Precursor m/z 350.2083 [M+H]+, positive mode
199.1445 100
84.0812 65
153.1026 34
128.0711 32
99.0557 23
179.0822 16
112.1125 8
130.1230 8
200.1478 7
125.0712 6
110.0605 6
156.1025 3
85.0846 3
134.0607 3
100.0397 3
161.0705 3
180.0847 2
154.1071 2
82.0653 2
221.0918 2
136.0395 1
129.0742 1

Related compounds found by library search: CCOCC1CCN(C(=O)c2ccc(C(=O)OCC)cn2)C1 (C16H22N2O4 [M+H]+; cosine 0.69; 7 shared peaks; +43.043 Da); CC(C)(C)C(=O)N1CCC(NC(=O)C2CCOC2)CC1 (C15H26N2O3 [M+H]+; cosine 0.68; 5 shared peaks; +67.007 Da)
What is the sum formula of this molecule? C18H27N3O4
Major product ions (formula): 199.1445 C10H19N2O2+, 179.0822 C9H11N2O2+, 153.1026 C8H13N2O+, 130.1230 C7H16NO+, 128.0711 C6H10NO2+, 112.1125 C7H14N+, 99.0557 C4H7N2O+, 84.0812 C5H10N+
Canonical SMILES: c1c(NC(C)=O)cccc1OCCNC(=O)N1CCC(OCC)CC1
Instrument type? Bruker timsTOF Pro 2
Collision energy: 40 eV
CCS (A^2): 178.8
